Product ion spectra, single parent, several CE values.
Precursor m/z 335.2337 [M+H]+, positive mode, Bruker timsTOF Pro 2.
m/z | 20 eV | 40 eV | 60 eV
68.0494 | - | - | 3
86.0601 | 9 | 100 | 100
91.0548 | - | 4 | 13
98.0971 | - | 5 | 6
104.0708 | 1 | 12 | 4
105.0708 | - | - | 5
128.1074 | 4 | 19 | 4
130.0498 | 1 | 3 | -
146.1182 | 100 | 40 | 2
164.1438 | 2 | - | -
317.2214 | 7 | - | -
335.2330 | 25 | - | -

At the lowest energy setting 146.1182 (C7H16NO2+) is the base peak; at the highest, 86.0601 (C4H8NO+) is.
Fragments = 146.1182 C7H16NO2+; 128.1074 C7H14NO+; 91.0548 C7H7+; 86.0601 C4H8NO+
Formula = C19H30N2O3
Smiles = CC(O)CC1COCCN1C(=O)NCC(C)(C)Cc1ccccc1
